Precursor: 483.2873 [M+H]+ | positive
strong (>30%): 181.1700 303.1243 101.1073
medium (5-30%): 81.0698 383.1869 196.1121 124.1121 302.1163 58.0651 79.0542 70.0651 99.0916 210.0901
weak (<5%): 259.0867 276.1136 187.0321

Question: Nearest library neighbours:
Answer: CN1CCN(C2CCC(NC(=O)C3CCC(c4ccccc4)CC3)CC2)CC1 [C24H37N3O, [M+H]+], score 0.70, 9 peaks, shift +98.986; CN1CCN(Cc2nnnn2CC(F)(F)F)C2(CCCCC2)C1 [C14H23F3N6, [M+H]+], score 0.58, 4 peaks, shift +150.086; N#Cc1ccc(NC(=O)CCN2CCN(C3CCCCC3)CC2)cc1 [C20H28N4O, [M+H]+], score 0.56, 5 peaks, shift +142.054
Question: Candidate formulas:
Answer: C26H43O6P (+0.6 ppm), C22H40F2N2O7 (-0.7 ppm), C29H34N6O (+1.3 ppm), C28H44ClFOS (+3.1 ppm), C20H40ClFN6O4 (+3.4 ppm); 60 CHNOPSFCl formulas within 5 ppm
Question: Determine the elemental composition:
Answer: C29H34N6O
Question: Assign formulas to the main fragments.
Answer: 303.1243 C18H15N4O+, 181.1700 C11H21N2+, 101.1073 C5H13N2+
Question: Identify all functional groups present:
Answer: tertiary amine; benzene ring; piperazine; pyrimidine
Question: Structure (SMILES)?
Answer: CN1CCN(C2CCC(n3cc(-c4ccc(Oc5ccccc5)cc4)c4c(N)ncnc43)CC2)CC1
Question: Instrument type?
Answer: Orbitrap ID-X
Question: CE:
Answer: NCE 60
